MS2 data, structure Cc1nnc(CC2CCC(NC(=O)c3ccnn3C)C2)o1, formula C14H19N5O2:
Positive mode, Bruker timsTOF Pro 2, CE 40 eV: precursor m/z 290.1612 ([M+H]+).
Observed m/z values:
109.0401 [100]
99.0559 [16]
165.1031 [14]
83.0609 [6]
126.0669 [3]
